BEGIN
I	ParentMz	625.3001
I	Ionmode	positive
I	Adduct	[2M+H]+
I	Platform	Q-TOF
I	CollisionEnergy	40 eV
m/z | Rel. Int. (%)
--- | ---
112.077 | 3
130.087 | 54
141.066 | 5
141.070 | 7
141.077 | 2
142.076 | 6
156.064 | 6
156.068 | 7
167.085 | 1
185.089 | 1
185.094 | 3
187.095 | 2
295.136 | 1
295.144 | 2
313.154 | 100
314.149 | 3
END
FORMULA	C18H20N2O3
FRAGMENTS	313.154 C18H21N2O3+; 156.064 C7H10NO3+; 142.076 C11H10+; 141.070 C11H9+; 141.066 C6H9N2O2+; 130.087 C6H12NO2+; 112.077 C6H10NO+
SMILES	CC1(C(=O)O)CCN(C(=O)NCc2ccc3ccccc3c2)C1
